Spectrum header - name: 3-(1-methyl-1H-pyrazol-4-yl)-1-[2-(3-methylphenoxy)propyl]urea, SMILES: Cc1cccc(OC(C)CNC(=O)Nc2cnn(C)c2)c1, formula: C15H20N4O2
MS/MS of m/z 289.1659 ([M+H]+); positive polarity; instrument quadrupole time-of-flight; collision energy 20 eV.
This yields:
|peak_mz|height|annotation|
|-----|-----|-----|
|98.0713|57|C4H8N3+|
|124.0507|143|C5H6N3O+|
|166.1229|146|C10H16NO+|
|181.1087|1000|C8H13N4O+|
|289.1657|47|C15H21N4O2+|
Ion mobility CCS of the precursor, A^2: 174.5
